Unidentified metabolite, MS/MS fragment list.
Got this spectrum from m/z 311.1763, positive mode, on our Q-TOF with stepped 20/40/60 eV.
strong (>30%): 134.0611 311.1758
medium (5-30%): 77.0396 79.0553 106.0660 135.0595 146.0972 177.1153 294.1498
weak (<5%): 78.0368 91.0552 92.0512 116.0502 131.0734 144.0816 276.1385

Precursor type [M+H]+; M(neutral) = 311.1763 - 1.0073 = 310.1690 Da.
The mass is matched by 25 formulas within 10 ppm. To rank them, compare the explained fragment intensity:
C16H23FN2O3 -0.8 ppm, 93%
C19H22N2O2 +2.9 ppm, 93%
C14H23ClN6 +5.6 ppm, 93%
Both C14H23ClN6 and C19H22N2O2 rationalize the MS/MS pattern to the same extent, and the correct formula is C19H22N2O2 (+2.9 ppm, RDBE 10).
Observed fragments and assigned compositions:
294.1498 C19H20NO2+, loss of ammonia (H3N)
177.1153 C11H15NO+, loss of C8H8NO
146.0972 C10H12N+, loss of C9H11NO2
134.0611 C8H8NO+, loss of C11H15NO
106.0660 C7H8N+, loss of C12H15NO2
So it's Cc1ccccc1C1CN(Cc2cccc(C(N)=O)c2)CCO1, which fits C19H22N2O2.
